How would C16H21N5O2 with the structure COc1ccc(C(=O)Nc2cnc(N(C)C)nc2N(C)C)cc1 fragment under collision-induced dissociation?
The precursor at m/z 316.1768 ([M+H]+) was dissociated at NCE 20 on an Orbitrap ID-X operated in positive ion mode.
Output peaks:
strong (>30%): 316.177 [C16H22N5O2+]
medium (5-30%): 135.044 [C8H7O2+]
weak (<5%): 153.113 [C7H13N4+] 179.093 [C8H11N4O+]
